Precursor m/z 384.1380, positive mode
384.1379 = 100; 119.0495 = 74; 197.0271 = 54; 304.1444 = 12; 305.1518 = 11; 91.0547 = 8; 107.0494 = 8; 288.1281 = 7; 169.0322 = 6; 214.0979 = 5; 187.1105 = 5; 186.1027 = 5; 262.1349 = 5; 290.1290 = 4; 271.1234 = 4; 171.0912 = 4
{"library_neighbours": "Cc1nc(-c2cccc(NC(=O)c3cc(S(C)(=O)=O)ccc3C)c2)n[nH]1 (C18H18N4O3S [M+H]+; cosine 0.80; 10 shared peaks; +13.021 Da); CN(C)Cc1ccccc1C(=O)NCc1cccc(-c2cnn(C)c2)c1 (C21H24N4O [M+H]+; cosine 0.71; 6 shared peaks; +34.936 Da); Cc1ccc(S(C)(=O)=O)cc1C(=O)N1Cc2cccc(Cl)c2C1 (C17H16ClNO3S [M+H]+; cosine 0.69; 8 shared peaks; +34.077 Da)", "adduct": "[M+H]+", "neutral_mass": "383.1304", "formula": "C20H21N3O3S", "precursor_ion": "C20H22N3O3S+", "fragments": "304.1444 C19H18N3O+; 197.0271 C9H9O3S+; 119.0495 C8H7O+", "smiles": "Cc1cc(C)n(-c2cccc(NC(=O)c3cc(S(C)(=O)=O)ccc3C)c2)n1", "name": "N-[3-(3,5-dimethyl-1H-pyrazol-1-yl)phenyl]-5-methanesulfonyl-2-methylbenzamide", "instrument": "Bruker timsTOF Pro 2", "collision_energy": "40 eV", "ccs": "184.1"}
